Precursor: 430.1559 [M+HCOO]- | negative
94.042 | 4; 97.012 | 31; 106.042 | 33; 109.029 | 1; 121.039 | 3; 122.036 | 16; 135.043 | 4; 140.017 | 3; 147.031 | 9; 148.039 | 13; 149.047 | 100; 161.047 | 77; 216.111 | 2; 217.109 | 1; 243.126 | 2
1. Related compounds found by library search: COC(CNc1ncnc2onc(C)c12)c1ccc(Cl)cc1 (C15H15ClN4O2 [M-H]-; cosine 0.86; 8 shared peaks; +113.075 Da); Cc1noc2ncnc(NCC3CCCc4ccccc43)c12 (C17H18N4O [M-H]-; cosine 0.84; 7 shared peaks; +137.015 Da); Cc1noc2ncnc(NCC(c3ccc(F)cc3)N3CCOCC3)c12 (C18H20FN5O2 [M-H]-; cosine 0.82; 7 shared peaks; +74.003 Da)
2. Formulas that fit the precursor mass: C19H23N5O2S (+1.2 ppm), C14H24ClN9S (+3.4 ppm), C13H25F2N5O4S (-4.8 ppm); 87 CHNOPSFCl formulas within 10 ppm
3. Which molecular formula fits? C19H23N5O2S
4. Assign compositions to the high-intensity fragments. 161.047 C7H5N4O-, 149.047 C6H5N4O-, 147.031 C6H3N4O-, 140.017 C6H6NOS-, 122.036 C5H4N3O-, 106.042 C5H4N3-, 97.012 C5H5S-, 94.042 C4H4N3-
5. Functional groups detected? amide; piperidine; thiophene; pyrimidine
6. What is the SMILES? Cc1cscc1C(=O)NC(C)C1CCN(c2ncnc3onc(C)c23)CC1
7. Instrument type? Bruker timsTOF Pro 2
8. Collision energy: 60 eV
9. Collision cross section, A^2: 204.7
